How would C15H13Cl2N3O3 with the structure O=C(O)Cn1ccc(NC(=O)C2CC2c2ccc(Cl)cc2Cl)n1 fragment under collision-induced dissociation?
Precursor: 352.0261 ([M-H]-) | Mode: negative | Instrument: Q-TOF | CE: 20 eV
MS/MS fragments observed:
- Dominant (> 30 %): 308.0359 [C14H12Cl2N3O-], 352.0259 [C15H12Cl2N3O3-], 227.9988 [C10H8Cl2NO-]
- Intermediate (5–30 %): 210.9722 [C10H5Cl2O-]
Collision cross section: 256.3
